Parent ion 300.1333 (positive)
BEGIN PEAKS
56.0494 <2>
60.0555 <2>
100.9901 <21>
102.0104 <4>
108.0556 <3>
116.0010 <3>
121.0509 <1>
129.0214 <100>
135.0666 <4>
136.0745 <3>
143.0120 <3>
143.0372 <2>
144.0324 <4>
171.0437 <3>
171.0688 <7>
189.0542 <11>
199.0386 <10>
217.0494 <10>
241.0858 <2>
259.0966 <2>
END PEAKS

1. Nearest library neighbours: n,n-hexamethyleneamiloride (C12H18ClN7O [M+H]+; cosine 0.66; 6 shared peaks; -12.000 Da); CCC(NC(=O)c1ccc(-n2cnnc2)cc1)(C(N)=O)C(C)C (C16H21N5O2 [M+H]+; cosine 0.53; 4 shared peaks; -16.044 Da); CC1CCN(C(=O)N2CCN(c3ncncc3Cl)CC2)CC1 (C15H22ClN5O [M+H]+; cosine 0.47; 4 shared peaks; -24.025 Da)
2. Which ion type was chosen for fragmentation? [M+H]+
3. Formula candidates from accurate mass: C11H18ClN7O (-0.4 ppm), C13H21ClF3NO (-1.2 ppm), C11H26ClN3S2 (+1.2 ppm), C14H19F2N3S (-2.5 ppm), C16H20ClF2N (+2.6 ppm); 16 CHNOPSFCl formulas within 5 ppm
4. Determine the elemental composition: C11H18ClN7O
5. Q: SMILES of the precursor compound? N(CC)(c1nc(N)c(C(=O)N=C(N)N)nc1Cl)C(C)C
6. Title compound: EIPA
7. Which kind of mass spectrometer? Orbitrap ID-X
8. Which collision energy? NCE 60%
